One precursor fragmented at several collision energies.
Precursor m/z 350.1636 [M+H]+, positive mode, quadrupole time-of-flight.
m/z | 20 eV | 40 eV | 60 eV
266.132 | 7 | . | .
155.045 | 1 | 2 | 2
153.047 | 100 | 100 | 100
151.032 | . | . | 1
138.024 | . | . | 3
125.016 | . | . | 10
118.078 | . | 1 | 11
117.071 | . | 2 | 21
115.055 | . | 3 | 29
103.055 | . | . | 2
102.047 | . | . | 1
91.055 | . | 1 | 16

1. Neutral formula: C18H24ClN3O2
2. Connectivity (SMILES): n1c(C)noc1C(NCc1c(C)cc(Cl)cc1C)C1CCOCC1
3. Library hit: [(4-chloro-2,6-dimethylphenyl)methyl][(3-methyl-1,2,4-oxadiazol-5-yl)(oxan-4-yl)methyl]amine
